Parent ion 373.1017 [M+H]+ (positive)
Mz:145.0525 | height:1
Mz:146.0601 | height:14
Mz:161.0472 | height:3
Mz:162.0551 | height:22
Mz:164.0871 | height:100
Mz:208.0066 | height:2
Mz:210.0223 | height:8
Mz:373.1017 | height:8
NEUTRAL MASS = 372.0944
FORMULA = C19H17FN2O3S
FRAGMENTS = 210.0223 C9H8NO3S+; 164.0871 C10H11FN+; 146.0601 C9H8NO+
GROUPS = sulfonamide; benzene ring; pyridine; aryl fluoride
SMILES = Cc1cc(F)cc2c1CN(S(=O)(=O)c1ccc3[nH]c(=O)ccc3c1)CC2
INSTRUMENT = Orbitrap ID-X
COLLISION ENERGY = NCE 30
